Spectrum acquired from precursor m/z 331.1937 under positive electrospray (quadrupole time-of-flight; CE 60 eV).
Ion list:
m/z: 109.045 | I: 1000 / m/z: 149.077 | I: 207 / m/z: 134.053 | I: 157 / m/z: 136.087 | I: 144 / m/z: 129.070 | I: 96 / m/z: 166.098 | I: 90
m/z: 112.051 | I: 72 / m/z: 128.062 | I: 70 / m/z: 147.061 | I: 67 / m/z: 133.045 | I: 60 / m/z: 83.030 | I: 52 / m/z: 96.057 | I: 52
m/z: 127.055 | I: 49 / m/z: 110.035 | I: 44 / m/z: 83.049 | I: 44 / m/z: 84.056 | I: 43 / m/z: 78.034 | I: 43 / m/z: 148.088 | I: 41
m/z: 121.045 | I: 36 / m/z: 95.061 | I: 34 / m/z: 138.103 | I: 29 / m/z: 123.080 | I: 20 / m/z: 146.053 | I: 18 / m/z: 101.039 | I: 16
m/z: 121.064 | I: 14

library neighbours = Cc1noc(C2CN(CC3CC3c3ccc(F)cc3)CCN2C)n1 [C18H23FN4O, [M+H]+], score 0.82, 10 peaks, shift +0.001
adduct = [M+H]+
formula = C18H23FN4O
fragments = 149.077 C10H10F+, 136.087 C7H10N3+, 134.053 C9H7F+, 129.070 C10H9+, 109.045 C7H6F+
diagnostic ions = 109.045 = fluorobenzyl
smiles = Cc1nnc(C2OCCC2CNC2CC(c3ccccc3F)C2)[nH]1
name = 3-(2-fluorophenyl)-N-{[(2S,3S)-2-(5-methyl-4H-1,2,4-triazol-3-yl)oxolan-3-yl]methyl}cyclobutan-1-amine
